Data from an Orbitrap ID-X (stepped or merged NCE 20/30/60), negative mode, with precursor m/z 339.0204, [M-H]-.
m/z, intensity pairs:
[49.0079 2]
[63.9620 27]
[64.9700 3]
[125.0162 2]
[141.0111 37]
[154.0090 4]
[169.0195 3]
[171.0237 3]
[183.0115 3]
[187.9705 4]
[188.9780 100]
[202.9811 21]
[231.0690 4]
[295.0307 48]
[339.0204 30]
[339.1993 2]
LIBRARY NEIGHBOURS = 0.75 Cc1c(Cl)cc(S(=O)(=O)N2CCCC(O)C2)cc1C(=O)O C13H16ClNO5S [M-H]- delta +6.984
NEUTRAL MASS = 340.0285
CANDIDATE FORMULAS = C14H13ClN2O4S (-2.3 ppm), C18H5ClN6 (+3.7 ppm), C15H8F4N2OS (-4.9 ppm); 69 CHNOPSFCl formulas within 5 ppm
FORMULA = C14H13ClN2O4S
FRAGMENTS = 295.0307 C13H12ClN2O2S-, 64.9700 HO2S-, 63.9620 O2S-
RDBE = 9
GROUPS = carboxylic acid, sulfonamide, benzene ring, pyridine, aryl chloride
SMILES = Cc1cc(S(=O)(=O)NCc2cc(Cl)ccn2)ccc1C(=O)O
